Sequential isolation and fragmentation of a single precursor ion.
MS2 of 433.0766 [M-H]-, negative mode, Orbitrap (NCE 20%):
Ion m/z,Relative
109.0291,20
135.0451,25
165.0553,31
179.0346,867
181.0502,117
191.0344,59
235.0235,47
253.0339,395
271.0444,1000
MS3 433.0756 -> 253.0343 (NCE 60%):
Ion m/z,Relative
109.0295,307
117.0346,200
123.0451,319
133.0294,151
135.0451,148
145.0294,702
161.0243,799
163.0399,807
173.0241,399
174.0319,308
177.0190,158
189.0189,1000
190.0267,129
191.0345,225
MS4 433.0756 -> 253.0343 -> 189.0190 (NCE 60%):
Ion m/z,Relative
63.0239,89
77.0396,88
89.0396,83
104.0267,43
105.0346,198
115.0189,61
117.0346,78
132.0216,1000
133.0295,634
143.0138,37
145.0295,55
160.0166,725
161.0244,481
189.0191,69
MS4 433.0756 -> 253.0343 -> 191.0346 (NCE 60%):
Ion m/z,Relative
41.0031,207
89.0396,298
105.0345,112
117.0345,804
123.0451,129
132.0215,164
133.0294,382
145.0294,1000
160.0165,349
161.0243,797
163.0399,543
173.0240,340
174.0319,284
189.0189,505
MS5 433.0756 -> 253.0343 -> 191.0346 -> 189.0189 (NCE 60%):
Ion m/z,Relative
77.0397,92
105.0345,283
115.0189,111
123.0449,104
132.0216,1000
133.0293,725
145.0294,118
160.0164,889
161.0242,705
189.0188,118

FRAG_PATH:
C20H17O11- -(C9H8O4)-> C11H9O7- -(CH4O3)-> C10H5O4-
C20H17O11- -(C9H8O4)-> C11H9O7- -(CH2O3)-> C10H7O4- -(H2)-> C10H5O4-
{"formula": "C20H18O11", "class": "Phenylpropanoids and polyketides > Cinnamic acids and derivatives > Hydroxycinnamic acids and derivatives", "np_class": "Shikimates and Phenylpropanoids / Phenylpropanoids (C6-C3) / Cinnamic acids and derivatives", "smiles": "Oc1ccc(C=CC(=O)OC(C(=O)O)C(O)(Cc2ccc(O)c(O)c2)C(=O)O)cc1O", "name": "Fukinolic acid", "reported_from": "Actaea racemosa, Petasites japonicus, among others"}
